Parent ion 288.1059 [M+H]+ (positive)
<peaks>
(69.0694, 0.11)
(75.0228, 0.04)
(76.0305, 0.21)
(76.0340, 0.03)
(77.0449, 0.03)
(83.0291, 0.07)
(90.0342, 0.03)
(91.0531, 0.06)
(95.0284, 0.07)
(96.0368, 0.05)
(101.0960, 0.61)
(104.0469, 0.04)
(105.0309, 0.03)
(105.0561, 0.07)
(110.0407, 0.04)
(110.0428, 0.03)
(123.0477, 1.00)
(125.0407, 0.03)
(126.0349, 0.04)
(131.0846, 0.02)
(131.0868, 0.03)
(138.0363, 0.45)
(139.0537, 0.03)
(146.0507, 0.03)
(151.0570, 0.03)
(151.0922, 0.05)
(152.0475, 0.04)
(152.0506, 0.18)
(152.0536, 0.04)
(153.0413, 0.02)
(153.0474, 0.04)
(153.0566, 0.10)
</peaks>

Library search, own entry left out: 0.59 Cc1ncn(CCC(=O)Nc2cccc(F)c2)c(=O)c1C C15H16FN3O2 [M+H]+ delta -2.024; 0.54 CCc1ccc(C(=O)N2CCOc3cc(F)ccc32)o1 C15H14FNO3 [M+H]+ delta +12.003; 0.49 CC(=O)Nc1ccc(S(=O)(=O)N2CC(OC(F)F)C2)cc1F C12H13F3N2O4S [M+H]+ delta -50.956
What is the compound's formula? C13H18FNO3S
What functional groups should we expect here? methoxy; sulfonamide; benzene ring; aryl fluoride
Structure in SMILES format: COc1cc(S(=O)(=O)NC2CCCCC2)ccc1F
MS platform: Bruker timsTOF Pro 2
Collision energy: 40 eV
CCS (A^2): 162.8
